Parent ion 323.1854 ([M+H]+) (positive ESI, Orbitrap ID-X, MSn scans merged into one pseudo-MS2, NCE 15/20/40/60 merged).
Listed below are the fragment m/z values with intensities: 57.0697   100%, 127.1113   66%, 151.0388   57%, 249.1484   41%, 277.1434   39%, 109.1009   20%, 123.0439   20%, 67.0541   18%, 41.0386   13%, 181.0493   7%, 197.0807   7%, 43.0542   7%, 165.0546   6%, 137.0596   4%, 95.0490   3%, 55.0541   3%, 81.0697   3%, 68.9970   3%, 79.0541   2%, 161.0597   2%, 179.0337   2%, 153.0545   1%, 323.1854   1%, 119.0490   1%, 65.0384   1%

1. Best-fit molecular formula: C18H26O5
2. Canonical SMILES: CCCCCCCC(=O)c1c(O)cc(O)cc1CC(=O)OCC
3. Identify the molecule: Cytosporone b
